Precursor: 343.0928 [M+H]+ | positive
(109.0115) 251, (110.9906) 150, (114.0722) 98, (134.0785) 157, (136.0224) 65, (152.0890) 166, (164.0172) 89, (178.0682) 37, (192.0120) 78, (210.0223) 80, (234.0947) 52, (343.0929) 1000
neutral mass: 342.0850
formula: C15H16F2N2O3S
rdbe: 8
groups: amide; alcohol; piperidine; thiophene
smiles: C1(O)(C(F)F)CCN(C(=O)Cc2coc(-c3cccs3)n2)CC1
instrument: Bruker timsTOF Pro 2
collision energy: 20/40/60 eV combined
ccs: 177.5
